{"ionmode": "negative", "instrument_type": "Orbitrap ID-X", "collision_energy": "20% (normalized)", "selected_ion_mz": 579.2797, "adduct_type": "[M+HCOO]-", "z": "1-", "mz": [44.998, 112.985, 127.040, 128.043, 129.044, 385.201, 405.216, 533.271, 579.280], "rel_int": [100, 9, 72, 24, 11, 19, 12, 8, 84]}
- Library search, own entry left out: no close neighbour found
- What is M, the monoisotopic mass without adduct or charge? 534.2829
- What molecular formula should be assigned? C29H42O9
- Output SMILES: CC1OC(OC2CCC3(C=O)C4CCC5(C)C(C6=CC(=O)OC6)CCC5(O)C4CCC3(O)C2)CC(O)C1O
